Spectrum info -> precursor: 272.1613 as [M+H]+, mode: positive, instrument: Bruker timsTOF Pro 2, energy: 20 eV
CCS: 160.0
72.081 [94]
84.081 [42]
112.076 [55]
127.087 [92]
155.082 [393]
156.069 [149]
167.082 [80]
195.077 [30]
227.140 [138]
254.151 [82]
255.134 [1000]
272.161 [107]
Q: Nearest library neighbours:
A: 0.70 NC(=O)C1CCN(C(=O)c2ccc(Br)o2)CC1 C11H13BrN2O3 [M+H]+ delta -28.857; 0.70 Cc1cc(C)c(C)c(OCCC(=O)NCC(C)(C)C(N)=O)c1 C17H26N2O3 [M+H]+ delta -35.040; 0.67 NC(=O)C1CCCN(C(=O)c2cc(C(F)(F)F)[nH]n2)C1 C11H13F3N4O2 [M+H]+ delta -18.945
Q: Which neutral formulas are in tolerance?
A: C13H17N7 (-1.9 ppm), C12H21N3O4 (+3.0 ppm), C12H22ClN5 (-8.7 ppm); 11 CHNOPSFCl formulas within 10 ppm
Q: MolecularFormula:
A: C12H21N3O4
Q: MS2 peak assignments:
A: 255.134 C12H19N2O4+; 227.140 C11H19N2O3+; 155.082 C7H11N2O2+
Q: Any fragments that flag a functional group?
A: 84.081 = tetrahydropyridinium (piperidine type)
Q: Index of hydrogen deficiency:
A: 4
Q: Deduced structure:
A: CC(C)N(CC(=O)O)C(=O)C1CCCN(C(N)=O)C1
Q: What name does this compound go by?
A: 2-[1-(1-carbamoylpiperidin-3-yl)-N-(propan-2-yl)formamido]acetic acid
